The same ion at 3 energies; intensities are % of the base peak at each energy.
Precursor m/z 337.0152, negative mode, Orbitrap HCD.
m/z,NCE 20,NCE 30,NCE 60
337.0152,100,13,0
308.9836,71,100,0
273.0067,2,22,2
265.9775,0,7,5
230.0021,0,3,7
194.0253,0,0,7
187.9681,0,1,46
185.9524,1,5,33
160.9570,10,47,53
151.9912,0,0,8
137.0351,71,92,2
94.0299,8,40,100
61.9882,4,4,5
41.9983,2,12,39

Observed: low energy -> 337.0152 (C15H11Cl2N2O3-) base peak; high energy -> 94.0299 (C5H4NO-) base peak.
ADDUCT	[M-H]-
FRAGMENTS	308.9836 C13H7Cl2N2O3-, 273.0067 C13H6ClN2O3-, 187.9681 C7H4Cl2NO-, 185.9524 C7H2Cl2NO-, 160.9570 C6H3Cl2O-, 137.0351 C6H5N2O2-, 94.0299 C5H4NO-, 41.9983 CNO-
FORMULA	C15H12Cl2N2O3
SMILES	O=C(NC1CCOc2c1ccc(Cl)c2Cl)c1cccc(=O)[nH]1
